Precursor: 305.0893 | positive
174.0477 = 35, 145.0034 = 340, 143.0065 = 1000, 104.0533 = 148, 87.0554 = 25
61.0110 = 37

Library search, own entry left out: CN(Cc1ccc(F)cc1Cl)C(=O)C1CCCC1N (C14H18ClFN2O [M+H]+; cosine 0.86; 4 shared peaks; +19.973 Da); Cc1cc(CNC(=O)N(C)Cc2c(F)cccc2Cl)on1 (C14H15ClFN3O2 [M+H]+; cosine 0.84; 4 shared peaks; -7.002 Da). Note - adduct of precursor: [M+H]+. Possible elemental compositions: C10H13FN4O6 (+0.4 ppm), C11H17N2O6P (-1.3 ppm), C13H18ClFN2OS (+2.6 ppm), C14H16F3O2P (-6.5 ppm), C8H12F4N4O4 (+8.4 ppm); 63 CHNOPSFCl formulas within 10 ppm. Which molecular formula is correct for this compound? C13H18ClFN2OS. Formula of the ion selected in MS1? C13H19ClFN2OS+. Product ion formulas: 174.0477 C8H10ClFN+, 143.0065 C7H5ClF+, 104.0533 C4H10NS+, 61.0110 C2H5S+. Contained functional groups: amide; primary amine; thioether; benzene ring; aryl fluoride; aryl chloride. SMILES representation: CSCCC(N)C(=O)N(C)Cc1ccc(Cl)c(F)c1. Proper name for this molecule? (2S)-2-amino-N-[(4-chloro-3-fluorophenyl)methyl]-N-methyl-4-(methylsulfanyl)butanamide. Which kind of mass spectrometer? Bruker timsTOF Pro 2. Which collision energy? 40 eV. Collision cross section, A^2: 173.1.
